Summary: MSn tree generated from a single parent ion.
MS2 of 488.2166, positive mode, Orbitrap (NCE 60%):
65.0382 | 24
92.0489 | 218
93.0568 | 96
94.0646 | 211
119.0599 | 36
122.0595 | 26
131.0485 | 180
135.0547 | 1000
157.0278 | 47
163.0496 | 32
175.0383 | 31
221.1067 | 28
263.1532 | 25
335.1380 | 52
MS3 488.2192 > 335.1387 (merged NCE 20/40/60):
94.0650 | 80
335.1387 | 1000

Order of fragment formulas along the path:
C28H30N3O5+ -(C8H11NO2)-> C20H19N2O3+
Adduct: [M+H]+
Formula: C28H29N3O5
Smiles: COC(=O)c1[nH]c(C)c(C(O)=C2C(=O)C(=O)N(Cc3cccnc3)C2c2ccc(C(C)C)cc2)c1C
